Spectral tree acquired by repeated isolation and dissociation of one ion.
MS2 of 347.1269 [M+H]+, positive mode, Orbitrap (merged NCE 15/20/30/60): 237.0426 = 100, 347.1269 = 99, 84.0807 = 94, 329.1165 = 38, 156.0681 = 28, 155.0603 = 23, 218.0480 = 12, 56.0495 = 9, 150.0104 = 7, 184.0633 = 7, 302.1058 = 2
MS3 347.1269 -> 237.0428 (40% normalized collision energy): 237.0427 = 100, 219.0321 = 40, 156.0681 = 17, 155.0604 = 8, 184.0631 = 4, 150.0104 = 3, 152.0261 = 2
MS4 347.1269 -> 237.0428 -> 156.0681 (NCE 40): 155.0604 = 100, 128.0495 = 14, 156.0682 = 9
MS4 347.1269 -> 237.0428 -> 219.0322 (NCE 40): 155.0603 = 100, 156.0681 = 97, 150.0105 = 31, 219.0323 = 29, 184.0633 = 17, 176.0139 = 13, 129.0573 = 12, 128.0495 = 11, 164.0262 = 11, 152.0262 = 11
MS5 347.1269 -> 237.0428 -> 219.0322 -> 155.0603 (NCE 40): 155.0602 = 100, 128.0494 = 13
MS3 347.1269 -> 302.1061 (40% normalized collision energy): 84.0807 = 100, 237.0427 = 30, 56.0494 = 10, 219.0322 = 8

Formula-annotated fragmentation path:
C17H20ClN4O2+ -(CH3NO)-> C16H17ClN3O+
Q: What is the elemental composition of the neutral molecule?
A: C17H19ClN4O2
Q: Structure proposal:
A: Cc1cc(C(=O)NC2CCCCNC2=O)nn1-c1ccccc1Cl
Q: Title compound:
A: 1-(2-chlorophenyl)-5-methyl-N-(2-oxoazepan-3-yl)-1H-pyrazole-3-carboxamide
